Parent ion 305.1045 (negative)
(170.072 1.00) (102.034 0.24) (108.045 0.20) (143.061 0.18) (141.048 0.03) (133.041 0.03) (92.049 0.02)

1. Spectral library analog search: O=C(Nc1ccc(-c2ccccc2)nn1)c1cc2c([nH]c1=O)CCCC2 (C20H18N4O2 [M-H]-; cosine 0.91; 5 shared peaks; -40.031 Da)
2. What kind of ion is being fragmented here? [M-H]-
3. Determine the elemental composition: C17H14N4O2
4. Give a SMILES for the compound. Cc1cc(=O)c(C(=O)Nc2ccc(-c3ccccn3)cn2)c[nH]1
5. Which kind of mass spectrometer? Bruker timsTOF Pro 2
6. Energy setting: 60 eV
7. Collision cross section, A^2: 187.5
